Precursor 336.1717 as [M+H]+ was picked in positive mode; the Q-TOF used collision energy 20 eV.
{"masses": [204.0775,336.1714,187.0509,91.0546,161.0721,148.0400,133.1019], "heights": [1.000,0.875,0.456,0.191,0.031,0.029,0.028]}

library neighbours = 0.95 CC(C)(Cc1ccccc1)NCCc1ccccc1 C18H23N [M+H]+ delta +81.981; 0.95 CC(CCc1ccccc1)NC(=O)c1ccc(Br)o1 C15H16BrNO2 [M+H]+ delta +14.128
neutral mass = 335.1634
formula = C20H21N3O2
precursor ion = C20H22N3O2+
fragments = 204.0775 C10H10N3O2+; 187.0509 C10H7N2O2+; 91.0546 C7H7+
diagnostic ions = 91.0546 = benzyl/tropylium
rdbe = 12
groups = amide, benzene ring
smiles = Cc1noc(-c2ccc(C(=O)NC(C)CCc3ccccc3)cc2)n1
